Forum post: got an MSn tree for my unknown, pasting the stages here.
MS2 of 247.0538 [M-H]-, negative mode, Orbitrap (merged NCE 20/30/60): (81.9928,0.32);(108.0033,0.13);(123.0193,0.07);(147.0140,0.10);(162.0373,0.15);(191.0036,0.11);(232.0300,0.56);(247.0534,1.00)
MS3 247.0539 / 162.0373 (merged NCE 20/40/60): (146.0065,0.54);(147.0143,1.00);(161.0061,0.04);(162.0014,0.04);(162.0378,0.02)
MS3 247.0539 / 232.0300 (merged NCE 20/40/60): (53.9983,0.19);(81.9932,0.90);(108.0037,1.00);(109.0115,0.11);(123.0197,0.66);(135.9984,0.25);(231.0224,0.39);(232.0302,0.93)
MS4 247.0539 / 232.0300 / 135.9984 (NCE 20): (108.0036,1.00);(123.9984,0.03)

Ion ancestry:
C12H11N2O2S-, minus CH3 gives C11H8N2O2S-, minus C4H4N2O gives C7H4OS-
Q: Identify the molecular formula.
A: C12H12N2O2S
Q: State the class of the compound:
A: Organooxygen compounds / Carbonyl compounds
Q: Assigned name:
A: Enoximone
Q: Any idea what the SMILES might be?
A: CSc1ccc(C(=O)c2[nH]c(=O)[nH]c2C)cc1
